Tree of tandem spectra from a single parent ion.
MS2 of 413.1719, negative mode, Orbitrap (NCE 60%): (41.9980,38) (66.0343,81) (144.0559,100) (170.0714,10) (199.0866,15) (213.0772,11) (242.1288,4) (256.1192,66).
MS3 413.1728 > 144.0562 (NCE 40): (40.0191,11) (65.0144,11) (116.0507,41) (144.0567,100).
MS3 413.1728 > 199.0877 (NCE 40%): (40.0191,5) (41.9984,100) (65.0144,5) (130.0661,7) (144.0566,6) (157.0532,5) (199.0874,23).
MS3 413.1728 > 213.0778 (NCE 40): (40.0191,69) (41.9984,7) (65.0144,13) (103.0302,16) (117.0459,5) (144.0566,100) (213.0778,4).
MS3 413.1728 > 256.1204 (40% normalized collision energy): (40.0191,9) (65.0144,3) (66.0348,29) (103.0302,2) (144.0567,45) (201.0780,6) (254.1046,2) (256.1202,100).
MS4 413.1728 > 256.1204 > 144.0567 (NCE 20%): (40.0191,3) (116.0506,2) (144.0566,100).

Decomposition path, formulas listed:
C23H21N6O2- -(C15H15N3O2)-> C8H6N3-
C23H21N6O2- -(C11H10N4O)-> C12H11N2O-
C23H21N6O2- -(C12H12N2O)-> C11H9N4O-
C23H21N6O2- -(C10H7NO)-> C13H14N5O- -(C5H8N2O)-> C8H6N3-
Adduct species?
[M-H]-
Give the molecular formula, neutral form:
C23H22N6O2
Structure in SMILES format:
O=C(Cc1c[nH]c2ccccc12)N1CCN(C(=O)c2cc(-c3ccncc3)n[nH]2)CC1
Name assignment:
2-(1H-INDOL-3-YL)-1-{4-[5-(PYRIDIN-4-YL)-1H-PYRAZOLE-3-CARBONYL]PIPERAZIN-1-YL}ETHAN-1-ONE
